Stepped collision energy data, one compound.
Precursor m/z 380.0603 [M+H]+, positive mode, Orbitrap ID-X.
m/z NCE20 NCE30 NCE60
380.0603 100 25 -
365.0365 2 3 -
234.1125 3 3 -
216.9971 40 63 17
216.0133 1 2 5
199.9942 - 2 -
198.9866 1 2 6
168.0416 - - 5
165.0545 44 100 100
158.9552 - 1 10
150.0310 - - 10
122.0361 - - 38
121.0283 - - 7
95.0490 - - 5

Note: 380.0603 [C16H19BrN3O3+] is the top peak at low CE, replaced by 165.0545 [C9H9O3+] once the energy is high.
Empirical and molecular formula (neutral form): C16H18BrN3O3. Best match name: 4-bromo-1-{[1-(2,3-dimethoxybenzoyl)azetidin-3-yl]methyl}-1H-pyrazole. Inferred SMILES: c1ccc(C(=O)N2CC(Cn3cc(Br)cn3)C2)c(OC)c1OC.
